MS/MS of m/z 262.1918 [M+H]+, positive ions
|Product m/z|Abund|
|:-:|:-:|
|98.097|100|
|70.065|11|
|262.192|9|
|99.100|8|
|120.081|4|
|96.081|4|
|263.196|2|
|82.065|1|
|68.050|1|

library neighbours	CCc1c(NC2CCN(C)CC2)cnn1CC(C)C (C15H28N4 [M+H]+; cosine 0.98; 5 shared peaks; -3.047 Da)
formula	C15H23N3O
fragments	120.081 C8H10N+; 98.097 C6H12N+; 96.081 C6H10N+; 70.065 C4H8N+
smiles	CNC(=O)c1ccc(CNCC2CCCN2C)cc1
instrument	Bruker timsTOF Pro 2
collision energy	20/40/60 eV combined
ccs	160.7
